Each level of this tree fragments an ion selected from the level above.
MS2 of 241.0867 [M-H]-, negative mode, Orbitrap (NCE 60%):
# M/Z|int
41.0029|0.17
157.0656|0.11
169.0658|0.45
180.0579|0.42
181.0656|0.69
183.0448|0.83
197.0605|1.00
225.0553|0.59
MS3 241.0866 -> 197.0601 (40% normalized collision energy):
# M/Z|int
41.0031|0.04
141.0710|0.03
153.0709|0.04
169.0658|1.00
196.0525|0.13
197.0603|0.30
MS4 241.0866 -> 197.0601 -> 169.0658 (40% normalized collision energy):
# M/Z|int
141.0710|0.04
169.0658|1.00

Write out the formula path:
C15H13O3- -(C2H4O)-> C13H9O2- -(CO)-> C12H9O-
- Candidate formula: C15H14O3
- Identify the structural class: Phenylpropanoids and polyketides / Stilbenes
- Natural-product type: Shikimates and Phenylpropanoids > Stilbenoids
- Name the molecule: Thunalbene
- Propose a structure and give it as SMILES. COc1cc(O)cc(C=Cc2cccc(O)c2)c1
- Reported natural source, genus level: Pholidota
